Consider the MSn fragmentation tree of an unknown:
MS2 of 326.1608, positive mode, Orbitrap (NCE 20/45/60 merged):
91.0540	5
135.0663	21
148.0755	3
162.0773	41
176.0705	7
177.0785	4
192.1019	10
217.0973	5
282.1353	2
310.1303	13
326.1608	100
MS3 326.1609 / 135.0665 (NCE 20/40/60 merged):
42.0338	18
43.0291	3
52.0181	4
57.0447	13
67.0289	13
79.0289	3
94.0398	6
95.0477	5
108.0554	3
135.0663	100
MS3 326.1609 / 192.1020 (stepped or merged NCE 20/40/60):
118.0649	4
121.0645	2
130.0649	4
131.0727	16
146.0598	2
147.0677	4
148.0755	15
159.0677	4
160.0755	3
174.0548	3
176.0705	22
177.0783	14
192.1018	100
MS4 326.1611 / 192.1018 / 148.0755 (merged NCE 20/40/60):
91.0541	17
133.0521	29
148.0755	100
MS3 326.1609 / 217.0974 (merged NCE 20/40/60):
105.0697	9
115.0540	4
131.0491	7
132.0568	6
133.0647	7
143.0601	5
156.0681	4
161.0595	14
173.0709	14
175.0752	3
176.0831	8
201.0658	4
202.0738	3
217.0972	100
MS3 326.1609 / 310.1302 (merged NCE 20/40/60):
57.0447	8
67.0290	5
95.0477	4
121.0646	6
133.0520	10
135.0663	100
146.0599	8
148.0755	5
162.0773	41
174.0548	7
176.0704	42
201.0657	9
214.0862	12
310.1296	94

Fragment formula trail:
C17H20N5O2+, minus C11H13NO2 gives C6H7N4+
C17H20N5O2+, minus C6H6N4 gives C11H14NO2+, minus C2H4O gives C9H10NO+
C17H20N5O2+, minus CH4 gives C16H16N5O2+
Adduct	[M+H]+
Formula	C17H19N5O2
Smiles	COc1cc2c(cc1OC)CN(c1ccc3nnc(C)n3n1)CC2
